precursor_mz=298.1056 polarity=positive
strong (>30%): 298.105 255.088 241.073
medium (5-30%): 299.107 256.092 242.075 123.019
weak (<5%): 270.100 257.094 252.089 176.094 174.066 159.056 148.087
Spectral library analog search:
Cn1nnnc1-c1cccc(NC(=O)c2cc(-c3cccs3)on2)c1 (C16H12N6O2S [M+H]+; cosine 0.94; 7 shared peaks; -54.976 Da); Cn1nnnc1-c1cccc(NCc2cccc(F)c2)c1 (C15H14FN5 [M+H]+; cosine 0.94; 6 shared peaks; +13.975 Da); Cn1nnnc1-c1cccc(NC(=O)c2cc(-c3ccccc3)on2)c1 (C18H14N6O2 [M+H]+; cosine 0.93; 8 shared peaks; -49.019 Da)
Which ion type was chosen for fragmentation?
[M+H]+
Which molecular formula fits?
C13H11N7O2
Fragmentation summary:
176.094 C8H10N5+, 123.019 C5H3N2O2+
Suggested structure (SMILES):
c1(=O)ccc(C(=O)Nc2cccc(-c3nnnn3C)c2)n[nH]1
MS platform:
Bruker timsTOF Pro 2
Energy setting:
20 eV
Collision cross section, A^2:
172.8
